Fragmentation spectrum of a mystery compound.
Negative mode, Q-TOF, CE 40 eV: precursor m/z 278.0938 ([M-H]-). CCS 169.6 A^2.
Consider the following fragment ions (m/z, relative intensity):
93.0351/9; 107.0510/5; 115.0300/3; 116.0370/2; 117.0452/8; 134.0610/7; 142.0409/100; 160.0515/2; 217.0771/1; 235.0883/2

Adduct [M-H]- -> M = 278.0938 + 1.0073 = 279.1011 Da
Tolerance 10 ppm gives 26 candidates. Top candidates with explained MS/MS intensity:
C16H13N3O2 +1.1 ppm, 100%
C13H14FN3O3 -3.0 ppm, 100%
C9H10FN9O +6.6 ppm, 99%
Rather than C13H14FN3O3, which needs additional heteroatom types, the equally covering C16H13N3O2 is selected (+1.1 ppm, RDBE 12).
Given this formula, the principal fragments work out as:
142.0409 C8H4N3-, loss of C8H8O2
134.0610 C8H8NO-, loss of C8H4N2O
117.0452 C7H5N2-, loss of C9H7NO2
115.0300 C7H3N2-, loss of C9H9NO2
107.0510 C7H7O-, loss of C9H5N3O
93.0351 C6H5O-, loss of C10H7N3O
Formula C16H13N3O2 - structure O=C(NC1COc2ccccc21)c1ccc2[nH]cnc2c1.
